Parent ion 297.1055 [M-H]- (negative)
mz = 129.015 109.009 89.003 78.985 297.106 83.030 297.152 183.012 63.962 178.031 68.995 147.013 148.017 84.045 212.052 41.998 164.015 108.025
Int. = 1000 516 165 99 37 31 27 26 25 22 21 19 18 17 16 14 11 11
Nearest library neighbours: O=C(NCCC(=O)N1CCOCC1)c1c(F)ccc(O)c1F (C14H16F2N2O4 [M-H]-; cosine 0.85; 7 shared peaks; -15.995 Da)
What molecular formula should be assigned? C14H16F2N2O3
What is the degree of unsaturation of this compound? 7
Instrument: Orbitrap ID-X
Which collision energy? 45% (normalized)
